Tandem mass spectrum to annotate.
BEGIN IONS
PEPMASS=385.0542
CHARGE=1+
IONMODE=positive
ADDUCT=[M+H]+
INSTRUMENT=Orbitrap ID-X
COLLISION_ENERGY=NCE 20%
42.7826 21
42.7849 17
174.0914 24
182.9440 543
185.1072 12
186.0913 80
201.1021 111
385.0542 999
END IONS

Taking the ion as [M+H]+, the neutral mass is 385.0542 - 1.0073 = 384.0469 Da.
The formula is C19H17BrN2O2 (-1.1 ppm, RDBE 12).
Product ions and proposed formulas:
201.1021 C12H13N2O+, loss of C7H5BrO
186.0913 C12H12NO+, loss of C7H6BrNO
182.9440 C7H4BrO+, loss of C12H14N2O
Substructures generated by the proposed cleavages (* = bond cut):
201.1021 *N1CCC2(C1)C(=O)N(C)c1ccccc12
186.0913 *CCC1(C*)C(=O)N(C)c2ccccc21
182.9440 *C(=O)c1cccc(Br)c1
The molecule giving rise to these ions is CN1C(=O)C2(CCN(C(=O)c3cccc(Br)c3)C2)c2ccccc21 (C19H17BrN2O2).
